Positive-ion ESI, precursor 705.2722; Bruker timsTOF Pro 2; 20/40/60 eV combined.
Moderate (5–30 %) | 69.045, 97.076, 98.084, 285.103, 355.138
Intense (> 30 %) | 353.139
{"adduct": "[2M+H]+", "formula": "C14H20N6O3S", "precursor_ion": "C28H41N12O6S2+", "smiles": "CN1CCN(S(=O)(=O)c2cc(C(N)=O)n(C)c2)CC1c1ncc[nH]1"}
